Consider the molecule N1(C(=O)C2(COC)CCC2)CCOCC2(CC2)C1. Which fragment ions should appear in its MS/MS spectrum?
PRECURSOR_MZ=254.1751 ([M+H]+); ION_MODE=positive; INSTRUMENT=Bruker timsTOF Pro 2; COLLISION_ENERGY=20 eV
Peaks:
67.0550:26[C5H7+] 69.0705:2[C5H9+] 95.0498:2[C6H7O+] 99.0809:100[C6H11O+] 110.0966:6[C7H12N+] 126.0918:2[C7H12NO+] 127.0758:15[C7H11O2+] 138.0922:11[C8H12NO+] 170.1180:63[C9H16NO2+] 171.1018:6[C9H15O3+] 222.1488:6[C13H20NO2+] 254.1754:81[C14H24NO3+]
CCS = 156.5
